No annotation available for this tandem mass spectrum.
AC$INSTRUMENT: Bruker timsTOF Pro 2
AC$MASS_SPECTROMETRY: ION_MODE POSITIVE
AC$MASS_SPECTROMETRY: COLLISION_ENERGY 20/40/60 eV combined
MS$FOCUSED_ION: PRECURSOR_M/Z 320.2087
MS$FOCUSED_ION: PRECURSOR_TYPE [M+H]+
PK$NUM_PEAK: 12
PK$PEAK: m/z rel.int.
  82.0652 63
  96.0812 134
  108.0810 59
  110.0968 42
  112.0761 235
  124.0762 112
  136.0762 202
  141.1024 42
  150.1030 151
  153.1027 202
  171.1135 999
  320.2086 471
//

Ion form [M+H]+; neutral M computed as 320.2087 - 1.0073 = 319.2014.
Mass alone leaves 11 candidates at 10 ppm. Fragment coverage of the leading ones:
C13H26FN5O3 -1.7 ppm, 84%
C16H25N5O2 +1.9 ppm, 100%
C14H30N3O3P -3.3 ppm, 84%
C15H30ClN3O2 -3.9 ppm, 68%
C13H29N5O2S -8.7 ppm, 84%
Consensus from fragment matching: C16H25N5O2 (+1.9 ppm error, RDBE 7).
Fragment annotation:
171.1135 C8H15N2O2+, loss of C8H11N3
153.1027 C8H13N2O+, loss of C8H13N3O
150.1030 C8H12N3+, loss of C8H14N2O2
136.0762 C8H10NO+, loss of C8H16N4O
112.0761 C6H10NO+, loss of C10H16N4O
Substructure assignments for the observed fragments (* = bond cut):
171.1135 *CN1CCCC(O)(CC(N)=O)C1
153.1027 *CN1CCCC(*)(CC(N)=O)C1
150.1030 *c1nnc(C2CC2)n1C1CC1
Structure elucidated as NC(=O)CC1(O)CCCN(Cc2nnc(C3CC3)n2C2CC2)C1; its formula is C16H25N5O2.
